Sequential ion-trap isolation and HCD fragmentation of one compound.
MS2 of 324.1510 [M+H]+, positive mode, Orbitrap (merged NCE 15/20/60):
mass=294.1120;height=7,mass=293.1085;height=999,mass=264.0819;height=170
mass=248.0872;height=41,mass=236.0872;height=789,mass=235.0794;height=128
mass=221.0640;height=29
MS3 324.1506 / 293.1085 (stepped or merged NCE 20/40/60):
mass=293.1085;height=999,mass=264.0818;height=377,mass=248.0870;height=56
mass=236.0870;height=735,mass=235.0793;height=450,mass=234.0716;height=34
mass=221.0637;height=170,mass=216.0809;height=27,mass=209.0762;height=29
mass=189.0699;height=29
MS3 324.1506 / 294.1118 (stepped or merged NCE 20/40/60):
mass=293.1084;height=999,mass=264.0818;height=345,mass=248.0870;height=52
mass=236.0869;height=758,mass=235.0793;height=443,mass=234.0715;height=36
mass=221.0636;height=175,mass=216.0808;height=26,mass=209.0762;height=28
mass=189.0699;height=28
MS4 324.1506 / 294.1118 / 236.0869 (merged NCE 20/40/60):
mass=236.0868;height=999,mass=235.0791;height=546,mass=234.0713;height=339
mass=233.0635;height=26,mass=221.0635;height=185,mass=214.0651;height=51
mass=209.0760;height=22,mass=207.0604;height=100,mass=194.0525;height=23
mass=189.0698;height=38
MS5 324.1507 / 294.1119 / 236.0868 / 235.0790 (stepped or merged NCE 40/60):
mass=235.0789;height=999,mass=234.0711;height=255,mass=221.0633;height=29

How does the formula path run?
C19H19FN3O+, minus CH5N gives C18H14FN2O+
1. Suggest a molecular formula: C19H18FN3O
2. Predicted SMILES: CNCc1ccc(-c2[nH]c3cc(F)cc4c3c2CCNC4=O)cc1
3. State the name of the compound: Rucaparib
